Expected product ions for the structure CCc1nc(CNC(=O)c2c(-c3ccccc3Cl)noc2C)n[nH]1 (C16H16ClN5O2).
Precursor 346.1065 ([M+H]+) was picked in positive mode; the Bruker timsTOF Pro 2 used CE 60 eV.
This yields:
178.0063 56 C9H5ClNO+
150.0110 100 C8H5ClN+
123.0002 40
115.0413 4
114.0344 7
111.0000 33 C6H4Cl+
75.0230 4 C6H3+
